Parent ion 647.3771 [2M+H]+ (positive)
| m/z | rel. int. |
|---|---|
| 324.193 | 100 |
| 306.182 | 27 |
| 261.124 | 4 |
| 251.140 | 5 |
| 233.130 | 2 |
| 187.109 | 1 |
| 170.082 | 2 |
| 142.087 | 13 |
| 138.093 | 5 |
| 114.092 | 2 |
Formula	C16H25N3O4
Fragments	324.193 C16H26N3O4+, 306.182 C16H24N3O3+, 251.140 C13H19N2O3+, 142.087 C7H12NO2+, 138.093 C8H12NO+
Smiles	C1CCC12NC(=O)CCC2NC(=O)C1CCC(C(=O)N(C)C)O1
Name	(2R,5S)-N2,N2-dimethyl-N5-{6-oxo-5-azaspiro[3.5]nonan-9-yl}oxolane-2,5-dicarboxamide
Instrument	Bruker timsTOF Pro 2
Collision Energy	stepped 20/40/60 eV
Ccs	237.8
